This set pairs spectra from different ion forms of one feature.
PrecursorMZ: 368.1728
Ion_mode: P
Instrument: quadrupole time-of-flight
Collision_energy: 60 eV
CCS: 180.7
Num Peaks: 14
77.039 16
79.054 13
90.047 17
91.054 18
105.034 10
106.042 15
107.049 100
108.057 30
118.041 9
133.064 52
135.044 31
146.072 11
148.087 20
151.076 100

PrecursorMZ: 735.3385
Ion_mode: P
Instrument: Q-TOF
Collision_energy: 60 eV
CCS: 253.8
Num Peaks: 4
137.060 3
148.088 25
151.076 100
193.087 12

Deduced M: 367.1655 from 368.1728 as [M+H]+, 367.1656 from 735.3385 as [2M+H]+.
- Proposed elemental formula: C19H21N5O3
- Fragment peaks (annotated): from the [M+H]+ precursor, 151.076 C9H11O2+; 135.044 C8H7O2+; 133.064 C9H9O+; 107.049 C7H7O+; 91.054 C7H7+
- Canonical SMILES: COc1ccc(CCC(=O)Nc2cc(-n3cnnn3)ccc2C)cc1OC
- Compound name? 3-(3,4-dimethoxyphenyl)-N-[2-methyl-5-(1H-1,2,3,4-tetrazol-1-yl)phenyl]propanamide
